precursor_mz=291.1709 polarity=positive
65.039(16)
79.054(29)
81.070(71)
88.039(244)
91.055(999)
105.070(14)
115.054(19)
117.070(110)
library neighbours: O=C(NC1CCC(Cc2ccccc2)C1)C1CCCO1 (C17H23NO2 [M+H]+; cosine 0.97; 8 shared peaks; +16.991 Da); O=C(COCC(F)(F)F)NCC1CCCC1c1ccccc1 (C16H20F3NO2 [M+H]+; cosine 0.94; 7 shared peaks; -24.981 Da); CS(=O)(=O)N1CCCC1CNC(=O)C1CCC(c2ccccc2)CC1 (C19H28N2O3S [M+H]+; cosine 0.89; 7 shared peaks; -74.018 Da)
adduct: [M+H]+
formula: C16H22N2O3
fragments: 117.070 C9H9+; 91.055 C7H7+; 88.039 C3H6NO2+; 81.070 C6H9+
diagnostic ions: 91.055 = benzyl/tropylium
smiles: COC(=O)NCC(=O)NCC1(Cc2ccccc2)CCC1
name: methyl N-({[(1-benzylcyclobutyl)methyl]carbamoyl}methyl)carbamate
instrument: Bruker timsTOF Pro 2
collision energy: 40 eV
ccs: 165.7
